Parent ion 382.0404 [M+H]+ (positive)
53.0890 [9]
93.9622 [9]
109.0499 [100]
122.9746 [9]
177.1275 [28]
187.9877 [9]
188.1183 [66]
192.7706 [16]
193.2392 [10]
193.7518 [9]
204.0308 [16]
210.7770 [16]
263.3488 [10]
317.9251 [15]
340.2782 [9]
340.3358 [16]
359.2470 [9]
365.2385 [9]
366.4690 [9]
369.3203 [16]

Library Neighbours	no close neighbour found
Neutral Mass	381.0324
Formula	C15H16BrN3O4
Fragments	204.0308 C10H6NO4+; 188.1183 C11H14N3+
Groups	carboxylic acid; amide; pyrrolidine; furan; pyrazole; aryl bromide
Smiles	CC1(C(=O)O)CCN(C(=O)c2ccc(Cn3cc(Br)cn3)o2)C1
Instrument	Bruker timsTOF Pro 2
Collision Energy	20/40/60 eV combined
Ccs	201.3
